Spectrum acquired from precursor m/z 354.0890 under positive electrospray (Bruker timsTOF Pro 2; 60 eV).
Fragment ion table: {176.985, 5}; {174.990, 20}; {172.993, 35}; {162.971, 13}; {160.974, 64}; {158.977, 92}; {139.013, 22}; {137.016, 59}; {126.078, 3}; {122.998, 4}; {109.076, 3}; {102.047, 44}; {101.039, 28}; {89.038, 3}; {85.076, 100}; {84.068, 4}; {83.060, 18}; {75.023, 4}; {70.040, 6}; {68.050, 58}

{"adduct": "[M+H]+", "neutral_mass": "353.0810", "precursor_ion": "C15H18Cl2N5O+", "fragments": "172.993 C8H7Cl2+; 158.977 C7H5Cl2+; 137.016 C8H6Cl+; 102.047 C8H6+; 101.039 C8H5+; 85.076 C4H9N2+; 83.060 C4H7N2+; 68.050 C4H6N+", "formula": "C15H17Cl2N5O", "rdbe": "9", "groups": "amide, primary amine, benzene ring, pyrrolidine, aryl chloride", "name": "1-[(3R,4S)-3-amino-4-(1H-1,2,3-triazol-1-yl)pyrrolidin-1-yl]-3-(2,4-dichlorophenyl)propan-1-one", "smiles": "O=C(CCc1ccc(Cl)cc1Cl)N1CC(N)C(n2ccnn2)C1"}
